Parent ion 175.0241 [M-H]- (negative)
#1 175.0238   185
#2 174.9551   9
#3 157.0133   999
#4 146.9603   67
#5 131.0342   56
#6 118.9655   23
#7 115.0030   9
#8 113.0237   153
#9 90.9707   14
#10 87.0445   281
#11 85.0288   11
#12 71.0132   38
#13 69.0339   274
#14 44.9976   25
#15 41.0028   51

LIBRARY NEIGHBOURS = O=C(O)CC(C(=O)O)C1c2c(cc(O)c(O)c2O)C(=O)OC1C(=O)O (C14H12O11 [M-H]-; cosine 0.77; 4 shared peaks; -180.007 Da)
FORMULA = C6H8O6
FRAGMENTS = 157.0133 C6H5O5-; 87.0445 C4H7O2-; 69.0339 C4H5O-
SMILES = C(=O)(O)CC(CC(=O)O)C(=O)O
NAME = Tricarballylic acid
INSTRUMENT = Orbitrap ID-X
COLLISION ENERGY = stepped or merged NCE 20/30/60
